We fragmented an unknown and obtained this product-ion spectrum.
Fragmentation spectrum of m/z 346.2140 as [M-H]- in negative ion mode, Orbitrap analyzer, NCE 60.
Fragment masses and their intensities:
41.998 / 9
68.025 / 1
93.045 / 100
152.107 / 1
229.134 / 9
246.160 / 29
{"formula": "C19H29N3O3", "smiles": "CC(NC(=O)OC(C)(C)C)C1CCC(C(=O)Nc2ccncc2)CC1"}
